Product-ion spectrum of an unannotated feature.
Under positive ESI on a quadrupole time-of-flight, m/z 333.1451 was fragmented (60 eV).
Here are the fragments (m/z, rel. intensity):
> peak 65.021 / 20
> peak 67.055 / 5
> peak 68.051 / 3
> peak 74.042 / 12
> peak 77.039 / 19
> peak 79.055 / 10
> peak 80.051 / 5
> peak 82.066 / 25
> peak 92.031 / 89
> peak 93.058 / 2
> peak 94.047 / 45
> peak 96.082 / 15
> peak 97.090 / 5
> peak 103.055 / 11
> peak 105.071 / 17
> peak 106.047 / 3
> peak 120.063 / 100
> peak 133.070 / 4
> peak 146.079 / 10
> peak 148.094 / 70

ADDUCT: [M+H]+
NEUTRAL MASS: 332.1370
FORMULA: C15H22F2N2O2S
RDBE: 5
SMILES: CCc1ccccc1S(=O)(=O)NC1CCN(CC(F)F)CC1
